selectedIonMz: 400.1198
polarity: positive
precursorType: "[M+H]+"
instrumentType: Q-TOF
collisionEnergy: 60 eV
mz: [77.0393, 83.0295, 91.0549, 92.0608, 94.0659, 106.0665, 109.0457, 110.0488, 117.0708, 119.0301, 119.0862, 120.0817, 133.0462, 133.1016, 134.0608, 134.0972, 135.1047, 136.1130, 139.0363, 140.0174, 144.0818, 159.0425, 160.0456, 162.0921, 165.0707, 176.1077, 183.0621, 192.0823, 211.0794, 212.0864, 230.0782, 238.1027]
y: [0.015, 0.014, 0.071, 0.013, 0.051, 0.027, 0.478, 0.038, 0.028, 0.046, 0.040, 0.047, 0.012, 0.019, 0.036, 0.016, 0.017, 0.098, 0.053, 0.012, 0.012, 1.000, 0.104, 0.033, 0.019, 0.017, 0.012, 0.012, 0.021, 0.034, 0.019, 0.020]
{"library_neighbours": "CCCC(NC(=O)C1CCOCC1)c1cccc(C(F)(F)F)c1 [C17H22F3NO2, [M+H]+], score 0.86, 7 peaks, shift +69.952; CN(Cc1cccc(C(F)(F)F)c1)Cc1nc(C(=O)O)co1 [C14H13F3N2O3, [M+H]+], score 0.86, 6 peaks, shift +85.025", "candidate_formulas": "C19H20F3NO3S (+2.3 ppm), C17H17N7O3S (+2.9 ppm), C12H24ClF2NO9 (+4.4 ppm), C17H22FN3O3S2 (+9.7 ppm); 155 CHNOPSFCl formulas within 10 ppm", "formula": "C19H20F3NO3S", "precursor_ion": "C19H21F3NO3S+", "fragments": "159.0425 C8H6F3+", "smiles": "CC(C)c1cccc(NC(=O)CS(=O)(=O)Cc2ccccc2C(F)(F)F)c1"}
